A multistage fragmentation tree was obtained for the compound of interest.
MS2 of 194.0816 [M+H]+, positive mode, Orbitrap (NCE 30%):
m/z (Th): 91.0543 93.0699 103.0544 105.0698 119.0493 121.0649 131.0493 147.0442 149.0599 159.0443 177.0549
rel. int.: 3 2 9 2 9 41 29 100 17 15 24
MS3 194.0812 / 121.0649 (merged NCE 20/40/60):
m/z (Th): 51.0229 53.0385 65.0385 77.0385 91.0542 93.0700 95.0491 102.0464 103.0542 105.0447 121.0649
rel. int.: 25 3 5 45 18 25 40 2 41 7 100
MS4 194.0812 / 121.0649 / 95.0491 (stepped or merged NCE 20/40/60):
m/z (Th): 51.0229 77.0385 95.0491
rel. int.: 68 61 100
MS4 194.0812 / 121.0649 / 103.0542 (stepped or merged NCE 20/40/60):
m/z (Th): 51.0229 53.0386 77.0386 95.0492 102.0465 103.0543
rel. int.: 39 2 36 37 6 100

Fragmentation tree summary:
C10H12NO3+, minus C2H3NO2 gives C8H9O+, minus C2H2 gives C6H7O+
C10H12NO3+, minus C2H3NO2 gives C8H9O+, minus H2O gives C8H7+
FORMULA: C10H11NO3
CLASS: Carboxylic acids and derivatives
SMILES: NC1(C(=O)O)CCOc2ccccc21
